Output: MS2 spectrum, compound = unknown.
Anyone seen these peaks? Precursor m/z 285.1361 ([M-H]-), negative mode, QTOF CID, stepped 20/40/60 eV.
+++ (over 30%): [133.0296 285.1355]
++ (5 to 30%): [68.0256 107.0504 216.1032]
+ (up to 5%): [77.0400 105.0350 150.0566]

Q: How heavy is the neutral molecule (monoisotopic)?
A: 286.1430
Q: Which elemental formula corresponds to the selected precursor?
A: C15H17N4O2-
Q: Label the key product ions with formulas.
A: 216.1032 C13H14NO2-; 133.0296 C8H5O2-; 107.0504 C7H7O-; 68.0256 C2H2N3-
Q: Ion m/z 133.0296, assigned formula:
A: C8H5O2-
Q: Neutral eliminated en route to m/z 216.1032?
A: C2H3N3
Q: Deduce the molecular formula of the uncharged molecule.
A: C15H18N4O2
Q: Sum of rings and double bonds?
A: 9
Q: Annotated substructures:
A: amide, phenol, benzene ring, pyrrolidine
Q: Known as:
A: 2-(2-hydroxyphenyl)-1-[(2S)-2-[(1H-1,2,3-triazol-1-yl)methyl]pyrrolidin-1-yl]ethan-1-one
Q: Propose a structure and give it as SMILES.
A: O=C(Cc1ccccc1O)N1CCCC1Cn1ccnn1
